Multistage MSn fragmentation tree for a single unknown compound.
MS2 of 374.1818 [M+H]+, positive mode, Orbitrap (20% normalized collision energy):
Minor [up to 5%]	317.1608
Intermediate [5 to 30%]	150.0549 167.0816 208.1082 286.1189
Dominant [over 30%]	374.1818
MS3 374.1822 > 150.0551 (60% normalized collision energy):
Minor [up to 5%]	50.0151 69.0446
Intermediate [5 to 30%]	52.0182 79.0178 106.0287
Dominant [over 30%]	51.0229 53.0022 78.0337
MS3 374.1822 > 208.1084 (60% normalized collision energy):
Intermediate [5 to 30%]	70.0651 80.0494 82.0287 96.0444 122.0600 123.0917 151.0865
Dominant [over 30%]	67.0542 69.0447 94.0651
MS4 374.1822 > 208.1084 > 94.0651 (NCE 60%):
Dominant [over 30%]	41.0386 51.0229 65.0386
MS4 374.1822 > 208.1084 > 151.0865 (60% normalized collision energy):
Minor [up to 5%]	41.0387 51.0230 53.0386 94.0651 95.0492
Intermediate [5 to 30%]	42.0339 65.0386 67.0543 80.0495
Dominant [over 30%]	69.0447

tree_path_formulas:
C18H24N5O4+ -(C10H16N4O2)-> C8H8NO2+
C18H24N5O4+ -(C8H10N2O2)-> C10H14N3O2+ -(C4H6N2O2)-> C6H8N+
C18H24N5O4+ -(C8H10N2O2)-> C10H14N3O2+ -(C2H3NO)-> C8H11N2O+
1. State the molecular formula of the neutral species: C18H23N5O4
2. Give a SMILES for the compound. Cn1c(N2CCC(NCc3cc4c(cn3)OCCO4)C2)cc(=O)n(C)c1=O
